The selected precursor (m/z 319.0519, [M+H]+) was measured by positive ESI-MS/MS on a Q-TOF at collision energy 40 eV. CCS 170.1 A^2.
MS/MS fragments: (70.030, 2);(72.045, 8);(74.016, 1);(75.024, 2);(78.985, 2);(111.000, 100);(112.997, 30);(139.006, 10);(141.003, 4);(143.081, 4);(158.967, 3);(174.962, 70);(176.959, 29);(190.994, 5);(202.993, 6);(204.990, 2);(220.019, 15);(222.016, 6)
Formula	C12H15ClN2O4S
Smiles	CCNC(=O)C(=O)NCCS(=O)(=O)c1ccc(Cl)cc1
